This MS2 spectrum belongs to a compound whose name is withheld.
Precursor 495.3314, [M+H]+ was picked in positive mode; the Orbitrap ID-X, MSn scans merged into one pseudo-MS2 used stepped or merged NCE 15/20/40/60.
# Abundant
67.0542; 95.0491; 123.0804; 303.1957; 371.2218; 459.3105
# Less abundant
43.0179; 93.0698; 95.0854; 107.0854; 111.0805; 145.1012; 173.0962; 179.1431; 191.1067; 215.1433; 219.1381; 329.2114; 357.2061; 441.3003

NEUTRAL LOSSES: H4O2 (two waters) to 459.3105
FORMULA: C28H46O7
SMILES: CC(CC(O)C(C)(O)C1CCC2(O)C3=CC(=O)C4CC(O)C(O)CC4(C)C3CCC12C)C(C)(C)O
NAME: Makisteron-A
REPORTED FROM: Taxus cuspidata, Rhaponticum carthamoides, Tinospora hainanensis, Tinospora cordifolia and others
